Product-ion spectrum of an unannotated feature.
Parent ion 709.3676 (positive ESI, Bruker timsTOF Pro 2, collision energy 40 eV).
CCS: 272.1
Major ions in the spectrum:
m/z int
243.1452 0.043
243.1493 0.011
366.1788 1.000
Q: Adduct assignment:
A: [2M+Na]+
Q: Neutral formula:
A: C19H25N3O3
Q: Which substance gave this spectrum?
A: 1-{4-[1-(3-methoxyphenyl)ethyl]piperazin-1-yl}-2-(5-methyl-1,2-oxazol-3-yl)ethan-1-one
Q: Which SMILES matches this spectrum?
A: COc1cccc(C(C)N2CCN(C(=O)Cc3cc(C)on3)CC2)c1
